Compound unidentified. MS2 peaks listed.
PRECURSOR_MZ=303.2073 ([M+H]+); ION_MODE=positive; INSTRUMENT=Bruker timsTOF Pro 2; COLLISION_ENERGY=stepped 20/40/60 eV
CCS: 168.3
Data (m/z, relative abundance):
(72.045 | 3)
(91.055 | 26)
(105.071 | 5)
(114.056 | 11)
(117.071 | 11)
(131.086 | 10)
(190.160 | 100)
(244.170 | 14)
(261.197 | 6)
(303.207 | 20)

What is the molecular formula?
C18H26N2O2
Assigned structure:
CCC(c1ccccc1)C1CCCN1C(=O)CCNC(C)=O
